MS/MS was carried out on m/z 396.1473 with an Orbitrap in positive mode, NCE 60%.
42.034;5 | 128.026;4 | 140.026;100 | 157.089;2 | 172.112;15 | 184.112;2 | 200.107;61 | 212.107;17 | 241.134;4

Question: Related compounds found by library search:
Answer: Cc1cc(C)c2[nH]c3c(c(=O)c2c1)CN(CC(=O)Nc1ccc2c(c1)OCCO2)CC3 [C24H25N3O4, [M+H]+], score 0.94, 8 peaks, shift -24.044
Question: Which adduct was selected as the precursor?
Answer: [M+H]+
Question: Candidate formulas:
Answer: C22H22ClN3O2 (-0.1 ppm), C21H22N3O3P (+0.4 ppm), C16H23F2NO8 (+2.2 ppm); 63 CHNOPSFCl formulas within 5 ppm
Question: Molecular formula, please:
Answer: C22H22ClN3O2
Question: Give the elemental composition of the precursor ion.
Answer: C22H23ClN3O2+
Question: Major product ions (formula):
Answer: 212.107 C14H14NO+, 200.107 C13H14NO+, 140.026 C7H7ClN+
Question: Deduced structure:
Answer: Cc1ccc2c(c1)c(=O)c1c(n2C)CCN(CC(=O)Nc2ccccc2Cl)C1
Question: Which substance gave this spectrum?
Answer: N-(2-CHLOROPHENYL)-2-{5,8-DIMETHYL-10-OXO-1H,2H,3H,4H,5H,10H-BENZO[B]1,6-NAPHTHYRIDIN-2-YL}ACETAMIDE
